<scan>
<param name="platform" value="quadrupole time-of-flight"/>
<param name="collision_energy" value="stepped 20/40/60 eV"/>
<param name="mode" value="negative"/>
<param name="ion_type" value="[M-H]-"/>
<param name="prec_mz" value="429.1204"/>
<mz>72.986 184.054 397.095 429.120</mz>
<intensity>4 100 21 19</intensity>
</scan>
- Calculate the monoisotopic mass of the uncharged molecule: 430.1286
- Candidate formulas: C15H19F5N4O5 (+0.3 ppm), C18H21F3N4O3S (-2.3 ppm), C21H15FN8O2 (-5.9 ppm); 247 CHNOPSFCl formulas within 10 ppm
- What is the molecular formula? C18H21F3N4O3S
- Substructure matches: methoxy; urea; benzene ring; trifluoromethyl
- Proposed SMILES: COCC(NC(=O)Nc1nnc(C2CCOCC2)s1)c1cccc(C(F)(F)F)c1
